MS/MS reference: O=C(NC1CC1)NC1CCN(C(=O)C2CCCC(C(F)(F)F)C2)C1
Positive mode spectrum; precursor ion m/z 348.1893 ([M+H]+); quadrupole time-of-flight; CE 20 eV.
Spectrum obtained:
Tall (over 30%):
348.1898 [C16H25F3N3O2+] / 265.1527 [C12H20F3N2O+]
Medium (5 to 30%):
291.1321 [C13H18F3N2O2+] / 228.1136 / 170.1293 [C8H16N3O+] / 87.0923 [C4H11N2+]
